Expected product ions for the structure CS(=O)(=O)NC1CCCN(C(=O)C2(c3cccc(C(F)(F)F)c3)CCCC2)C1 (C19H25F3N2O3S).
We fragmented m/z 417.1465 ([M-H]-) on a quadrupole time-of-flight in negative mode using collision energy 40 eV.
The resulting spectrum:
417.148:32%
213.090:100%
211.074:10%
193.083:6%
93.997:8%
78.986:5%
CCS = 197.5
